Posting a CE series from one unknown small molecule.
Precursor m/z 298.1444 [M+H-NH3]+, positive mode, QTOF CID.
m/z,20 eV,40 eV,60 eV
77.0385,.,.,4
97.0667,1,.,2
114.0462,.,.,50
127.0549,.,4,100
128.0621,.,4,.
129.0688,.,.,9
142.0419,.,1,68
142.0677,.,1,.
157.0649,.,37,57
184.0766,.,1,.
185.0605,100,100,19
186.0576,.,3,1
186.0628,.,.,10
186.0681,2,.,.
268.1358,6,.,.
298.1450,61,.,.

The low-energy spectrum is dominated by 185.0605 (C12H9O2+), the high-energy spectrum by 127.0549 (C10H7+).
Main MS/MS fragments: 185.0605 C12H9O2+; 157.0649 C11H9O+; 142.0419 C10H6O+; 127.0549 C10H7+; 114.0462 C9H6+
Molecular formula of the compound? C18H22N2O3
Any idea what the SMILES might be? COc1ccc(C(=O)NCC2(N)CCOCC2)c2ccccc12
